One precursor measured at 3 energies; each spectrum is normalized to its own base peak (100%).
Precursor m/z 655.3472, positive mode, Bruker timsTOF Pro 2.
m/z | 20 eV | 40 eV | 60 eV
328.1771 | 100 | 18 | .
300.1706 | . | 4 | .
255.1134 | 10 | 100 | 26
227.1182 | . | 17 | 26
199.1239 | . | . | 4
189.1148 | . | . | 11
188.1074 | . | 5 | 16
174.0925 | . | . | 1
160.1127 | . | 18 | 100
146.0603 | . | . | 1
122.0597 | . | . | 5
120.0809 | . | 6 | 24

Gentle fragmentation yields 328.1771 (C17H22N5O2+) as the main ion, while stronger fragmentation makes 160.1127 (C11H14N+) the main ion.
Which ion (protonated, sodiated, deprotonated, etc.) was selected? [2M+H]+. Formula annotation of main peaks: 328.1771 C17H22N5O2+; 188.1074 C12H14NO+; 160.1127 C11H14N+; 120.0809 C8H10N+. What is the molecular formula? C17H21N5O2. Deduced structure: Cc1ccc(N2CCCC(n3cc(C(=O)N(C)C)nn3)C2=O)cc1.
